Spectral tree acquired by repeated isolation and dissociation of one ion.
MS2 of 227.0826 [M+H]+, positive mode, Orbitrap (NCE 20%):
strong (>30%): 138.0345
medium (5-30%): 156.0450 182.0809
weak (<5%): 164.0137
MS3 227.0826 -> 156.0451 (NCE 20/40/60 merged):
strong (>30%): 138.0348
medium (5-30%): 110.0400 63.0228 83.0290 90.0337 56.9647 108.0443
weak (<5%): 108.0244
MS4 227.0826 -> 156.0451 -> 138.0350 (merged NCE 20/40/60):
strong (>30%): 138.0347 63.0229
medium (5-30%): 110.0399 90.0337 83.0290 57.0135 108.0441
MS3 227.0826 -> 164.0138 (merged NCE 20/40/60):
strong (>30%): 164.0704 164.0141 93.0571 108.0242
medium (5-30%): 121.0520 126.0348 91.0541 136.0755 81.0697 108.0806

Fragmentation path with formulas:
C10H12FN2O3+ -(C3H5NO)-> C7H7FNO2+ -(H2O)-> C7H5FNO+
C10H12FN2O3+ -(C2H9NO)-> C8H3FNO2+
1. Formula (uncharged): C10H11FN2O3
2. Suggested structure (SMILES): CCNC(=O)Nc1cccc(F)c1C(=O)O
